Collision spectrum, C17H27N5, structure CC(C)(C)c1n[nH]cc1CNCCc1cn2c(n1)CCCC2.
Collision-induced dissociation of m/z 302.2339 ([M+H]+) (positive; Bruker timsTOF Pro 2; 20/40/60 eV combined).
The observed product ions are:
[83.0606, 3] = C4H7N2+, [95.0608, 12] = C5H7N2+, [107.0606, 7] = C6H7N2+, [108.0678, 5] = C6H8N2+, [109.0753, 2] = C6H9N2+, [121.0765, 5] = C7H9N2+, [122.0843, 40] = C7H10N2+, [137.1079, 71] = C8H13N2+, [149.1079, 52] = C9H13N2+, [166.1344, 100] = C9H16N3+, [178.1345, 2] = C10H16N3+, [302.2342, 28] = C17H28N5+
CCS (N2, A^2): 177.5
